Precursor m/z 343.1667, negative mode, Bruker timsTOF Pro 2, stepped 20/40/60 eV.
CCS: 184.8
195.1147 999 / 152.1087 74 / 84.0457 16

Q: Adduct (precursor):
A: [M-H]-
Q: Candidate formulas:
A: C12H24N8O2S (-0.9 ppm), C19H24N2O4 (+1.1 ppm), C14H27F3N2O2S (-1.6 ppm), C22H26ClF (+9.5 ppm); 51 CHNOPSFCl formulas within 10 ppm
Q: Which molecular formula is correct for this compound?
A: C19H24N2O4
Q: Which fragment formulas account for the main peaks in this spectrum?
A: 195.1147 C10H15N2O2-; 152.1087 C9H14NO-
Q: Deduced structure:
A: O=C(NCC(C(=O)O)c1ccccc1)C1CCCN(C(=O)C2CC2)C1
